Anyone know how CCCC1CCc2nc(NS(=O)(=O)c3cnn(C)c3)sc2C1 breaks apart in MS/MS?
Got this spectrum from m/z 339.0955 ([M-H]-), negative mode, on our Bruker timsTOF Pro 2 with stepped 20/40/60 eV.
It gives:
TALL, 30-100%:
81.0465 / 145.0080 / 339.0958
MEDIUM, 5-30%:
193.0808 / 194.0890
SHORT, 0-5%:
124.0100
Collision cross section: 186.0
